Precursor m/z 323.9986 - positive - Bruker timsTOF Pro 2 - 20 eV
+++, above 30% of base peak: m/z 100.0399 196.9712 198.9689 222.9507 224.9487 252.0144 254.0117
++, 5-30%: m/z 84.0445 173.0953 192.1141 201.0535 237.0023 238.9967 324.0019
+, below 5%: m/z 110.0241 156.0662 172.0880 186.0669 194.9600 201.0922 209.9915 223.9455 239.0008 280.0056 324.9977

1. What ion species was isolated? [M+H]+
2. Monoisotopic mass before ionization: 322.9906
3. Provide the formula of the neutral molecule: C12H10BrN3O3
4. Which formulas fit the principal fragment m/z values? 252.0144 C10H11BrN3+; 222.9507 C8H4BrN2O+; 196.9712 C7H6BrN2+; 173.0953 C10H11N3+; 100.0399 C4H6NO2+
5. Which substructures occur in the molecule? carbamate, benzene ring, aryl bromide
6. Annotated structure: CC1OC(=O)NC1c1nc(-c2ccc(Br)cc2)no1
